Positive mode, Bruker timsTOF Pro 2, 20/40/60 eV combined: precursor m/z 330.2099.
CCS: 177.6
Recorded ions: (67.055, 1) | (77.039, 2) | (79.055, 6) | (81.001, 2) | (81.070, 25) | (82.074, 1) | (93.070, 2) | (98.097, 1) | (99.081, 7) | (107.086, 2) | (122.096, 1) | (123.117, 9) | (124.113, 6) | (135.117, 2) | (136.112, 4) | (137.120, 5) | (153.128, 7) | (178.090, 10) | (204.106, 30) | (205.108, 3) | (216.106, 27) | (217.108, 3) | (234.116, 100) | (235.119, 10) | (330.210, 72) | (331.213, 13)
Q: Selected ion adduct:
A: [M+H]+
Q: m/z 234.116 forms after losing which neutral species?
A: C7H12
Q: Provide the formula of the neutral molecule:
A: C17H31NO3S
Q: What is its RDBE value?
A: 3
Q: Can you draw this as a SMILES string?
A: CS(=O)(=O)C1CCCCC1NC1CCOC2(CCCCC2)C1
